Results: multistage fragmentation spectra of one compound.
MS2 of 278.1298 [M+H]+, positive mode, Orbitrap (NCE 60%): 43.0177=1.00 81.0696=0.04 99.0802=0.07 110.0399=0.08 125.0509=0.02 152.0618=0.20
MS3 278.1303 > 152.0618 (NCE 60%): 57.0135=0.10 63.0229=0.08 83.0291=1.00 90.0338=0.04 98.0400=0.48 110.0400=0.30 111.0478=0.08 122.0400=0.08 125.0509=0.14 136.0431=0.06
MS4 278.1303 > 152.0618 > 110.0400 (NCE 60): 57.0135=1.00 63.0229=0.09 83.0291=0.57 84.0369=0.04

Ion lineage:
C14H17FN3O2+ -(C7H10O2)-> C7H7FN3+ -(CH2N2)-> C6H5FN+
{"formula": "C14H16FN3O2", "smiles": "CC1CC(C)C(C(=O)Nc2n[nH]c3cc(F)ccc23)O1"}
